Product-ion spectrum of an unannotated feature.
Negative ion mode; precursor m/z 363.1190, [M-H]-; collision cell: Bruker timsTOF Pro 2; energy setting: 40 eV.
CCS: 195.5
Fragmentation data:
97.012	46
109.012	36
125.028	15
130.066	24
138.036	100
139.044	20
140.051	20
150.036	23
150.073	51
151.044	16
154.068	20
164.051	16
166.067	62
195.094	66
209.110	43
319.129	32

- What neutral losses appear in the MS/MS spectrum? CO2 (carbon dioxide) to 319.129
- Which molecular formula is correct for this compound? C18H21FN2O3S
- What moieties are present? carboxylic acid, methoxy, tertiary amine, aniline nitrogen, benzene ring, piperazine, thiophene
- SMILES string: COc1cc(N2CCN(Cc3cc(C(=O)O)sc3C)CC2)ccc1F
